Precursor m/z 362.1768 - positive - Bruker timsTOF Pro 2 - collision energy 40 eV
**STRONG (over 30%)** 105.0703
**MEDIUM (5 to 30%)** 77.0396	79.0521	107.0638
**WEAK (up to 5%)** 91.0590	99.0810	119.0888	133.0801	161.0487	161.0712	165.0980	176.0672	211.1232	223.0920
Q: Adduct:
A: [M+Na]+
Q: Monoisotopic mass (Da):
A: 339.1868
Q: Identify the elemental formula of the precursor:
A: C18H29NNaO3S+
Q: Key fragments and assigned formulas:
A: 105.0703 C8H9+, 99.0810 C6H11O+, 91.0590 C4H11S+, 77.0396 C6H5+
Q: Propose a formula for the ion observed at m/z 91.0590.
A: C4H11S+
Q: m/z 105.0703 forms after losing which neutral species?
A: C10H20NNaO3S
Q: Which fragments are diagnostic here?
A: 77.0396 = phenyl
Q: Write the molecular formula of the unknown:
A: C18H29NO3S
Q: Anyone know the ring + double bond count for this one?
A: 5
Q: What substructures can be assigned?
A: sulfonamide, benzene ring
Q: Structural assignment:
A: Cc1ccccc1C(CC(C)C)NS(=O)(=O)CC1CCOCC1
